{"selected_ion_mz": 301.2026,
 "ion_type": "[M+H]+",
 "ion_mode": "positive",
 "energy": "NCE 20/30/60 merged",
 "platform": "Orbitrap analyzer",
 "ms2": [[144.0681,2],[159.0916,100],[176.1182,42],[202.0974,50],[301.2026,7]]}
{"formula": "C17H24N4O", "smiles": "Cc1ccc2c(c1)nc(CNC(=O)NCC1CCCC1)n2C"}
